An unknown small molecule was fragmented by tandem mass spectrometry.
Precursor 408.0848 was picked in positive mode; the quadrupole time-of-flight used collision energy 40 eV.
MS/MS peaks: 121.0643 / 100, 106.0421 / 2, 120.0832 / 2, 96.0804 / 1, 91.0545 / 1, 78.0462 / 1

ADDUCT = [M+Na]+
FORMULA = C18H18F3NO3S
NAME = N-cyclopropyl-N-[(4-methoxyphenyl)methyl]-2-(trifluoromethyl)benzene-1-sulfonamide
SMILES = COc1ccc(CN(C2CC2)S(=O)(=O)c2ccccc2C(F)(F)F)cc1
